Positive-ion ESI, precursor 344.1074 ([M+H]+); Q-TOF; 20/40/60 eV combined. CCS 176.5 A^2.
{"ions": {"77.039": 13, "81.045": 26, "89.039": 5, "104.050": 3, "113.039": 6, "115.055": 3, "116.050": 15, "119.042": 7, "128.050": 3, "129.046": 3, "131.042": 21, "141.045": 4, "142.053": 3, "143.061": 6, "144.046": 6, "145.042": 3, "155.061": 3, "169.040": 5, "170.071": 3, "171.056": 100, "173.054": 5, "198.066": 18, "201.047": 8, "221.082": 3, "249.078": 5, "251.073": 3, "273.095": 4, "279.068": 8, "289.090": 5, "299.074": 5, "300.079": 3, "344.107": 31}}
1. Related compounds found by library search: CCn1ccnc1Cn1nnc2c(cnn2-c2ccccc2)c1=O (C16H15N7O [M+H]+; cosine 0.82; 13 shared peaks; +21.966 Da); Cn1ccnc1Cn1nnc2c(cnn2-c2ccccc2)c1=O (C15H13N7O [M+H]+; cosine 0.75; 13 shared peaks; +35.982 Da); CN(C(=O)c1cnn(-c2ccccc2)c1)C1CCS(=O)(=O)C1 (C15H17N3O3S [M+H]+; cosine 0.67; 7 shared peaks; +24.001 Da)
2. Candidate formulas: C10H23ClN5O2PS (+0.8 ppm), C15H11F2N7O (+2.4 ppm), C14H19ClFN5S (-9.5 ppm); 77 CHNOPSFCl formulas within 10 ppm
3. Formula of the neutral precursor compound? C15H11F2N7O
4. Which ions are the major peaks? 131.042 C5H5F2N2+, 119.042 C4H5F2N2+, 81.045 C4H5N2+, 77.039 C6H5+
5. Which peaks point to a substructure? 77.039 = phenyl
6. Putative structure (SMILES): n1(Cc2nccn2C(F)F)nnc2c(cnn2-c2ccccc2)c1=O
